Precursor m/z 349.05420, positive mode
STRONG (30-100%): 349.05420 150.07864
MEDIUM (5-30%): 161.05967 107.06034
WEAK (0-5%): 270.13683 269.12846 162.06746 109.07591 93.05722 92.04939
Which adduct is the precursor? [M+H]+. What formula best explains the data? C16H17BrN2O2. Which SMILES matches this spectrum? Cc1cc(C)c(OCC(=O)NCc2cccnc2)c(Br)c1. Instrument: Orbitrap ID-X. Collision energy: NCE 20%.
